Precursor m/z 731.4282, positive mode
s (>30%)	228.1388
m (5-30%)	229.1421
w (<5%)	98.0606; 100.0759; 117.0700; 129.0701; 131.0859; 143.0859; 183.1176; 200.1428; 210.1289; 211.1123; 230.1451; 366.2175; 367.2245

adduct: [2M+H]+
formula: C22H27N3O2
smiles: Cc1noc(C2CC2)c1NC(=O)N1CCCC1C1CCCc2ccccc21
instrument: Bruker timsTOF Pro 2
collision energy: 60 eV
ccs: 261.0
